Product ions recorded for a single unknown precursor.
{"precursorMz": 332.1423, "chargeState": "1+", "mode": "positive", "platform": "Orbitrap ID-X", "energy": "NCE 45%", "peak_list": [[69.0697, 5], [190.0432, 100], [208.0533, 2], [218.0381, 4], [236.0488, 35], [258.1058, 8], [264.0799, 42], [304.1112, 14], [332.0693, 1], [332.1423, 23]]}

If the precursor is [M+H]+, then M = 332.1423 - 1.0073 = 331.1350 Da.
Formula: C17H21N3O2S, -1.3 ppm, RDBE 9 (one of 26 candidates at 5 ppm).
Fragment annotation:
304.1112 C15H18N3O2S+, loss of ethylene (C2H4)
264.0799 C12H14N3O2S+, loss of C5H8
258.1058 C14H16N3S+, loss of C3H6O2
236.0488 C10H10N3O2S+, loss of C7H12
218.0381 C10H8N3OS+, loss of C7H14O
190.0432 C9H8N3S+, loss of C8H14O2
69.0697 C5H9+, loss of C12H13N3O2S
Conclusion: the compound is CCOC(=O)C1CCc2sc3ncnc(NC4CCCC4)c3c21, formula C17H21N3O2S.
